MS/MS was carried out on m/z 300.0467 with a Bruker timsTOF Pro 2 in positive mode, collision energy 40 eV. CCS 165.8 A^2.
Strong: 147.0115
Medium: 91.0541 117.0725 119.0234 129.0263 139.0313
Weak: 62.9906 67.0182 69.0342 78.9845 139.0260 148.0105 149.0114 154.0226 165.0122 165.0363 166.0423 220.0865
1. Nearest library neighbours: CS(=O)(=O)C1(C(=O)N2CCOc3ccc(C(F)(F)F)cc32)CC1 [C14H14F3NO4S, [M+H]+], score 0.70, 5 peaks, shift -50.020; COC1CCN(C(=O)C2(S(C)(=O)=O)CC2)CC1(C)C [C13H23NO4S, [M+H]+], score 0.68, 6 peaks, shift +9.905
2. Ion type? [M+H]+
3. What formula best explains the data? C13H14ClNO3S
4. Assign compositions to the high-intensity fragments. 166.0423 C9H9ClN+; 147.0115 C5H7O3S+; 139.0313 C8H8Cl+; 91.0541 C7H7+; 69.0342 C4H5O+; 62.9906 CH3OS+
5. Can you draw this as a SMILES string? CS(=O)(=O)C1(C(=O)N2Cc3ccc(Cl)cc3C2)CC1
